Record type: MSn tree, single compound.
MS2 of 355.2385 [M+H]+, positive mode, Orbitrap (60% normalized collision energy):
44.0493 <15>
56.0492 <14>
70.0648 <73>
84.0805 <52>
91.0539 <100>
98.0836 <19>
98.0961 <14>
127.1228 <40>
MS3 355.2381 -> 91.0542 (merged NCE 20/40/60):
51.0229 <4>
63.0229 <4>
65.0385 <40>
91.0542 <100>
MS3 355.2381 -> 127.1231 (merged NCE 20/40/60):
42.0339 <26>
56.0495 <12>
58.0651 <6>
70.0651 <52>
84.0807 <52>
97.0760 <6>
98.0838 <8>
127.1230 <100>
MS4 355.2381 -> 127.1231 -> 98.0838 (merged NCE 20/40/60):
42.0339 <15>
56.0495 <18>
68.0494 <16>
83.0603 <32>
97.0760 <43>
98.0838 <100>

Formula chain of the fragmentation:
C22H31N2O2+ -(C15H24N2O2)-> C7H7+
C22H31N2O2+ -(C15H16O2)-> C7H15N2+ -(C2H5)-> C5H10N2+
{"formula": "C22H30N2O2", "smiles": "OCCCN1CCN(CCCOc2ccccc2-c2ccccc2)CC1", "name": "3-{4-[3-([1,1'-biphenyl]-2-yloxy)propyl]-1-piperazinyl}-1-propanol"}
